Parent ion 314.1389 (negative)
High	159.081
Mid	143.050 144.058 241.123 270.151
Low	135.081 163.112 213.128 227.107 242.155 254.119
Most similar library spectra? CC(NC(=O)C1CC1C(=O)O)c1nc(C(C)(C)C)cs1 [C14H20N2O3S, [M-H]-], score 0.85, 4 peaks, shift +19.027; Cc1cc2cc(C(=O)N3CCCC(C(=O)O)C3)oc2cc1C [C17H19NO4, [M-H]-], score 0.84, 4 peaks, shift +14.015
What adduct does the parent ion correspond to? [M-H]-
Formulas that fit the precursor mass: C10H25N3O6S (-0.7 ppm), C18H21NO4 (-2.8 ppm), C9H17F4N7O (+9.9 ppm); 35 CHNOPSFCl formulas within 10 ppm
Proposed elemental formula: C18H21NO4
Formula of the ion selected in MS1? C18H20NO4-
What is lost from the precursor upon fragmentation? CO2 (carbon dioxide) to 270.151
Elucidated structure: CC(C)c1ccc2occ(C(=O)N3CCC(C(=O)O)CC3)c2c1
Which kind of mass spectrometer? Bruker timsTOF Pro 2
Energy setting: 40 eV
Collision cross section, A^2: 185.8
